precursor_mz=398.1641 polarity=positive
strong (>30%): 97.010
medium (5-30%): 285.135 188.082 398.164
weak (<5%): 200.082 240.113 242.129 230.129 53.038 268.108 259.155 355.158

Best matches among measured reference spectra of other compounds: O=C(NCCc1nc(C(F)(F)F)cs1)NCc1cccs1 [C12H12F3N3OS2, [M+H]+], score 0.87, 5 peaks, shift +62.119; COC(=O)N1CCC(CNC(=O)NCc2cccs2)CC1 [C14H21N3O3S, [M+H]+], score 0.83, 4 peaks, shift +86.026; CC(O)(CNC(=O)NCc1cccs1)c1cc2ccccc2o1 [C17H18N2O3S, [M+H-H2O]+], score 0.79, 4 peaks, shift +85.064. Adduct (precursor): [M+H]+. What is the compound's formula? C20H23N5O2S. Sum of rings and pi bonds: 12. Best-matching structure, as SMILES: Cn1nc(C2CCCN(C(=O)NCc3cccs3)C2)n(-c2ccccc2)c1=O. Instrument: Orbitrap ID-X. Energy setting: NCE 20/30/60 merged.
